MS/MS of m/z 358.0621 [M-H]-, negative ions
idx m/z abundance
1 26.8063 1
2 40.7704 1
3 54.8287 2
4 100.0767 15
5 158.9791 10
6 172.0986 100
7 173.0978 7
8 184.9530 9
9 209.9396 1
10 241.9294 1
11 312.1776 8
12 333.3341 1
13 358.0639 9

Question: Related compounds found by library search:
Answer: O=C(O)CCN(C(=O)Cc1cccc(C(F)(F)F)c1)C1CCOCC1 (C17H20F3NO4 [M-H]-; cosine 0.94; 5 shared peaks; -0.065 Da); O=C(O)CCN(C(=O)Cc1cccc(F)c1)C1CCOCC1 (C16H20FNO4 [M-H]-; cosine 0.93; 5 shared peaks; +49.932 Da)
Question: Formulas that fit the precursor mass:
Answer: C16H19Cl2NO4 (+0.7 ppm), C15H14ClN7S (-7.3 ppm), C13H18ClF3NO3P (+8.0 ppm); 118 CHNOPSFCl formulas within 10 ppm
Question: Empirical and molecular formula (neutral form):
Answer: C16H19Cl2NO4
Question: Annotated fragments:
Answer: 172.0986 C8H14NO3-, 158.9791 C7H5Cl2-, 100.0767 C5H10NO-
Question: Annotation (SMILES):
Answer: O=C(O)CCN(C(=O)Cc1c(Cl)cccc1Cl)C1CCOCC1
Question: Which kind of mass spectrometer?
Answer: Bruker timsTOF Pro 2
Question: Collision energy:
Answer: 20/40/60 eV combined
Question: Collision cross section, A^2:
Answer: 193.8
